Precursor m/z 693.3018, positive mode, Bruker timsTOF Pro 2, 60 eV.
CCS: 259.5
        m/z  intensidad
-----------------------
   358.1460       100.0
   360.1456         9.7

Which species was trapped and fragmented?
[2M+Na]+
What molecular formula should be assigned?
C18H25NO3S
Determine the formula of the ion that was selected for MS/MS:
C36H50N2NaO6S2+
Rings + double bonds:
7
